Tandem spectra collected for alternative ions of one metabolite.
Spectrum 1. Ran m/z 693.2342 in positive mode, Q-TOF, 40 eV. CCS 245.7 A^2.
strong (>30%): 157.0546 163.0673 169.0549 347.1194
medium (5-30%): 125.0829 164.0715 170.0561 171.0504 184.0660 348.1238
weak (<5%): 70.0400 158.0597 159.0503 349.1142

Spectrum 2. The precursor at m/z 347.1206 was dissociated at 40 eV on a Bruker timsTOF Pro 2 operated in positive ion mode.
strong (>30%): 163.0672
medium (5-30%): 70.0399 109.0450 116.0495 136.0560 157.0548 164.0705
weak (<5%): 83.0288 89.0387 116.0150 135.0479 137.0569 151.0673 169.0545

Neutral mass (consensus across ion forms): 346.1135 from 693.2342 as [2M+H]+, 346.1133 from 347.1206 as [M+H]+
Neutral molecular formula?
C14H15FN8S
Fragmentation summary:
from the [2M+H]+ precursor, 347.1194 C14H16FN8S+, 169.0549 C6H9N4S+, 157.0546 C5H9N4S+, 125.0829 C5H9N4+
Best-matching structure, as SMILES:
c1(-n2nnnc2CSc2nnc(N)n2C2CC2)cc(C)ccc1F
